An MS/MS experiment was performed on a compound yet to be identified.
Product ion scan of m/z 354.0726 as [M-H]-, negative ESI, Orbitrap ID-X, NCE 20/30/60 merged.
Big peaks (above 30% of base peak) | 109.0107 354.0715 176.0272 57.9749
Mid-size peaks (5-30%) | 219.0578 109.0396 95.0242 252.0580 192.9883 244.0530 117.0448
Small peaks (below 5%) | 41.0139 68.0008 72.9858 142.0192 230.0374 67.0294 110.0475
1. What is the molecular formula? C18H17N3OS2
2. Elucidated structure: CCC(Sc1ccccc1)C(=O)Nc1nnc(-c2ccccc2)s1
